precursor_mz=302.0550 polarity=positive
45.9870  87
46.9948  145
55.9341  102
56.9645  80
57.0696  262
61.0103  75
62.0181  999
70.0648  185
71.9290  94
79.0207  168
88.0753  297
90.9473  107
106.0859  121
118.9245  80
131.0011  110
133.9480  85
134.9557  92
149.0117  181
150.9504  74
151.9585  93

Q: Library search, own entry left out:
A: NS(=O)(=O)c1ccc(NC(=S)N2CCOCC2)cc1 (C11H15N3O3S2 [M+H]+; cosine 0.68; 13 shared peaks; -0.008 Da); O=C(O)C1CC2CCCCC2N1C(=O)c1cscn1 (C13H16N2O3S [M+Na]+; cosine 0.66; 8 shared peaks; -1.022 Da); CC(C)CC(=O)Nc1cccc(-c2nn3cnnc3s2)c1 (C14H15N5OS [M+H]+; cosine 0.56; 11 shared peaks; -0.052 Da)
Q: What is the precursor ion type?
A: [M+Na]+
Q: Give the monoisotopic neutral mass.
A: 279.0662
Q: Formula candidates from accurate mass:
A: C9H15Cl2N5O (+1.5 ppm), C14H14ClNO3 (-1.6 ppm), C7H13F4N3O2S (-2.4 ppm), C9H14ClF4NO2 (+3.1 ppm); 20 CHNOPSFCl formulas within 5 ppm
Q: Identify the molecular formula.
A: C14H14ClNO3
Q: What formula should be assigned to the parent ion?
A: C14H14ClNNaO3+
Q: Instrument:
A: Orbitrap ID-X
Q: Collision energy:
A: NCE 45%
